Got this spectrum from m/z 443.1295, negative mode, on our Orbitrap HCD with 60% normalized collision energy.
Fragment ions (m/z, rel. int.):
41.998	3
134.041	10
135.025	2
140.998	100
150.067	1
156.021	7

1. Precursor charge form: [M-H]-
2. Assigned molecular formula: C22H22ClFN4O3
3. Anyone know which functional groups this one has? methoxy; urea; benzene ring; piperidine; aryl fluoride; aryl chloride
4. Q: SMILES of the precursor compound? c1(C2CCCN(C(=O)Nc3cc(Cl)ccc3OC)C2)nnc(Cc2ccc(F)cc2)o1
